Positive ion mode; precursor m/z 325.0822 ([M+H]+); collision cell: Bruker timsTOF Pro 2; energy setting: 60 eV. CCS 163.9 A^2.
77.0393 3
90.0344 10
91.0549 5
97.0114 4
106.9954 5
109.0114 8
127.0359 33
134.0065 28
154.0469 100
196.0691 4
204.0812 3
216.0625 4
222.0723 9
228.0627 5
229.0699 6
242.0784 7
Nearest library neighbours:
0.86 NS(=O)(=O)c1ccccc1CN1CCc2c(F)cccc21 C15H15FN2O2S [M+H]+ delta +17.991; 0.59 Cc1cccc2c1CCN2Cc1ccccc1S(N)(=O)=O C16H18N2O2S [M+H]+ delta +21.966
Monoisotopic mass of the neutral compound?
324.0744
What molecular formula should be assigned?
C15H14F2N2O2S
Canonical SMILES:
NS(=O)(=O)c1ccccc1CN1CCc2c(F)cc(F)cc21
